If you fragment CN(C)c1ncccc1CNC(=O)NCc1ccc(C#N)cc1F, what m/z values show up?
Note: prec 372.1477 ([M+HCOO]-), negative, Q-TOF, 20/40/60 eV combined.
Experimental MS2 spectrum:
(100.0192,21) [C7H2N-]; (120.0253,26) [C7H3FN-]; (170.0358,23) [C9H4N3O-]; (171.0435,50); (175.0988,37) [C9H11N4-]; (263.1297,28) [C16H15N4-];
(306.1356,100) [C17H16N5O-]; (326.1421,76) [C17H17FN5O-]
Collision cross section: 193.1
